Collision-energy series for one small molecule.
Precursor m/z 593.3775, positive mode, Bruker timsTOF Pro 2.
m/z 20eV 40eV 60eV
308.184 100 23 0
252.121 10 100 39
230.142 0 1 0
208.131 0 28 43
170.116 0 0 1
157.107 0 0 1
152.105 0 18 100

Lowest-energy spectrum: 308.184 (C15H27NNaO4+) on top. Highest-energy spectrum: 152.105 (C7H15NNaO+) on top.
Note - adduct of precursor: [2M+Na]+. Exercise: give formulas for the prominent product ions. 308.184 C15H27NNaO4+; 252.121 C11H19NNaO4+; 208.131 C10H19NNaO2+; 152.105 C7H15NNaO+. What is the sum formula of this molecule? C15H27NO4. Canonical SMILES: COC1CN(C(=O)C(C)C(=O)OC(C)(C)C)CCC1C. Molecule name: tert-butyl 3-(3-methoxy-4-methylpiperidin-1-yl)-2-methyl-3-oxopropanoate.
